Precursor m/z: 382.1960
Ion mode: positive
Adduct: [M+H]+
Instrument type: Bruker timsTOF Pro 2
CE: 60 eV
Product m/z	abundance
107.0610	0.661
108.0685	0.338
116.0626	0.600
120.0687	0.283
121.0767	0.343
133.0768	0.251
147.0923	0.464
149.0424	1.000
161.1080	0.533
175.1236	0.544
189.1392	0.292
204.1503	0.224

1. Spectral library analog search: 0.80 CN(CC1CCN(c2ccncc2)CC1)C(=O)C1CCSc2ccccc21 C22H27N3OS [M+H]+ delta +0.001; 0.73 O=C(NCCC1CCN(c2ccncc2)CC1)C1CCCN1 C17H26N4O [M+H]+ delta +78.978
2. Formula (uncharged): C22H27N3OS
3. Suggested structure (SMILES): O=C(NCCC1CCN(c2ccncc2)CC1)C1CCSc2ccccc21
